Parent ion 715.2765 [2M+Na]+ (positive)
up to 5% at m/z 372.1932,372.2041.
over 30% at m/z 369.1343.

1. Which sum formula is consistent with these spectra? C20H18N4O2
2. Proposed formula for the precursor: C40H36N8NaO4+
3. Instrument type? Bruker timsTOF Pro 2
4. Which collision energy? 40 eV
5. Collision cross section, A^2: 268.9
